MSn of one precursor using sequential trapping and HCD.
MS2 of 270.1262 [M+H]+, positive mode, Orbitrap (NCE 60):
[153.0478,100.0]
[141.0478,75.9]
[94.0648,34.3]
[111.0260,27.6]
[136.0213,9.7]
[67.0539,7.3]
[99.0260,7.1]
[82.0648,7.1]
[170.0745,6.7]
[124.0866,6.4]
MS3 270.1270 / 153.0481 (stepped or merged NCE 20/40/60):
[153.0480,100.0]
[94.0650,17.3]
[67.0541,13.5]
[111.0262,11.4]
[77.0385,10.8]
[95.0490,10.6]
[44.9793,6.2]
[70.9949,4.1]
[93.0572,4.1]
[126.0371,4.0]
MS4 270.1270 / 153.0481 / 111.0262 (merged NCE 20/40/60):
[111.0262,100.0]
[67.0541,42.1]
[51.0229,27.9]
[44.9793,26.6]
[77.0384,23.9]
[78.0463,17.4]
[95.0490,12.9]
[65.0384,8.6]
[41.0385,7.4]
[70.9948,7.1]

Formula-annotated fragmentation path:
C12H20N3O2S+, minus C5H11NO2 gives C7H9N2S+, minus CH2N2 gives C6H7S+
{"formula": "C12H19N3O2S", "smiles": "CC(C)(C)OC(=O)N1CCCC1c1csc(N)n1"}
